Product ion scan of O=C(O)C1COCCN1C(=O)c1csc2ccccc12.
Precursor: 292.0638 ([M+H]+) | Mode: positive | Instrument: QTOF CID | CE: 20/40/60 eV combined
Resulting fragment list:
89.0396/0.19;133.0114/0.23 [C8H5S+];161.0063/1.00 [C9H5OS+]
Collision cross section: 162.0
